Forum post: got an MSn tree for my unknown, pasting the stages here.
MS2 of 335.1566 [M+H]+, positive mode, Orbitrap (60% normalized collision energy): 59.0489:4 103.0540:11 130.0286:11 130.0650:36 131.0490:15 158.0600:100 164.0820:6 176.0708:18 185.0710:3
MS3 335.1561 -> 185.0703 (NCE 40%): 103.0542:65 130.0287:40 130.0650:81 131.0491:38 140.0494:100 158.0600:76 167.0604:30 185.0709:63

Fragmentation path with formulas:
C18H21F2N2O2+ -(C7H12F2O)-> C11H9N2O+
1. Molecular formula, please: C18H20F2N2O2
2. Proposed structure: Cc1c(C(=O)NC2CCC(C(F)F)CC2)[nH]c(=O)c2ccccc12
